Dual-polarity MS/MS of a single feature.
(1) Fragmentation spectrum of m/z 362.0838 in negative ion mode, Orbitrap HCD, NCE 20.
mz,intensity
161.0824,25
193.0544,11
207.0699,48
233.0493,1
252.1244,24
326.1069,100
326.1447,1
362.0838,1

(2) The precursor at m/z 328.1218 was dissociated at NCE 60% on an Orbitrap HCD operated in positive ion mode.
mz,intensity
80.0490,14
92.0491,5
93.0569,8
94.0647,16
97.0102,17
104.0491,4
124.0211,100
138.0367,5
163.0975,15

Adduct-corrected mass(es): 327.1144 from 362.0838 as [M+Cl]-; 327.1145 from 328.1218 as [M+H]+.
MolecularFormula: C16H17N5OS. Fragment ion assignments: from the [M+H]+ precursor, 163.0975 C8H11N4+, 138.0367 C7H8NS+, 94.0647 C6H8N+, 93.0569 C6H7N+, 92.0491 C6H6N+. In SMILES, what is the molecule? CC(C)c1nnc2ccc(SCC(=O)Nc3ccccc3)nn12.
